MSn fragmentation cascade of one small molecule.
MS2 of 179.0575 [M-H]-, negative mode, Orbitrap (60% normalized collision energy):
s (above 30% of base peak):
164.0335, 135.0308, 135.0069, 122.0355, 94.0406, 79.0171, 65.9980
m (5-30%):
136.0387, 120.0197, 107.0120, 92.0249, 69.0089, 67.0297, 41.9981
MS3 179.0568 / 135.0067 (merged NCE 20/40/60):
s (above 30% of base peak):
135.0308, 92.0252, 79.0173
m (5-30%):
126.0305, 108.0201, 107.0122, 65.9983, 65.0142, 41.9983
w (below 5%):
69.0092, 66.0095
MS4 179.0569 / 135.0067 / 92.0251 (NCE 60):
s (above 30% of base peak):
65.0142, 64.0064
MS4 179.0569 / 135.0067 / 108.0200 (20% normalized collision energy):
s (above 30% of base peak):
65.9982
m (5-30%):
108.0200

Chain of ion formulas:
C7H7N4O2-, minus C2H6N gives C5HN3O2-
FORMULA: C7H8N4O2
SMILES: Cn1c(=O)c2[nH]cnc2n(C)c1=O
NAME: theophylline
